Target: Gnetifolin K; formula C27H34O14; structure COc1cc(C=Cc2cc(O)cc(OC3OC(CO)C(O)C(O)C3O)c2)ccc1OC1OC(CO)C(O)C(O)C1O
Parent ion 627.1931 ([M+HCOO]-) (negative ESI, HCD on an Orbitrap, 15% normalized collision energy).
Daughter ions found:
419.135:100 (C21H23O9-), 257.081:50 (C15H13O4-), 581.188:9 (C27H33O14-)
